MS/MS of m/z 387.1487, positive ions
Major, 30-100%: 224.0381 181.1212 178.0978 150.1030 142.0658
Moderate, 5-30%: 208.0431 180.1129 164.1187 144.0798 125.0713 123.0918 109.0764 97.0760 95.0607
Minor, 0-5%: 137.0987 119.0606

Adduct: [M+H]+
Formula: C19H22N4O3S
Fragments: 208.0431 C10H10NO2S+, 178.0978 C9H12N3O+, 164.1187 C9H14N3+, 150.1030 C8H12N3+, 144.0798 C10H10N+, 142.0658 C10H8N+, 123.0918 C7H11N2+, 109.0764 C6H9N2+
Name: 5-{[2-(1-ethyl-1H-pyrazol-4-yl)morpholin-4-yl]sulfonyl}-8-methylquinoline
Smiles: CCn1cc(C2CN(S(=O)(=O)c3ccc(C)c4ncccc34)CCO2)cn1
Instrument: Bruker timsTOF Pro 2
Collision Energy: 40 eV
Ccs: 184.6
